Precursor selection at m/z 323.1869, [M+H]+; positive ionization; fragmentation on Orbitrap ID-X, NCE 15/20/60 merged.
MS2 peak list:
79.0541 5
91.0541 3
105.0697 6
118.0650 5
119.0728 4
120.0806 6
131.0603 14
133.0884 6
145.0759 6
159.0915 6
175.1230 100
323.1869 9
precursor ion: C19H23N4O+
formula: C19H22N4O
rdbe: 11
smiles: C(C)N(CC)c1ccc(C=Nn2c(C)cc(C)c(C#N)c2=O)cc1
